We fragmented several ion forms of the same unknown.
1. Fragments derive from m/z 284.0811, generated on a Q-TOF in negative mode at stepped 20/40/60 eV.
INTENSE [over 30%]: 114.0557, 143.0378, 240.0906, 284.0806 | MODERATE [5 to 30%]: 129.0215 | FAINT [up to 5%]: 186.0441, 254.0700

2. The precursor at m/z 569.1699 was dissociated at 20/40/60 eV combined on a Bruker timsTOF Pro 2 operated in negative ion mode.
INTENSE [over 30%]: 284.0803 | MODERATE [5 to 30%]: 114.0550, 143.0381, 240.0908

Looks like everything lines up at 285.0884 from 284.0811 as [M-H]-, 285.0886 from 569.1699 as [2M-H]- neutral.
Which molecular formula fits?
C12H16ClN3O3
Exercise: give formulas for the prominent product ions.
from the [2M-H]- precursor, 284.0803 C12H15ClN3O3-, 240.0908 C11H15ClN3O-, 143.0381 C6H8ClN2-, 114.0550 C5H8NO2-
Structure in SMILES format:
Cc1nn(CC(=O)N2CCC(C(=O)O)C2)c(C)c1Cl
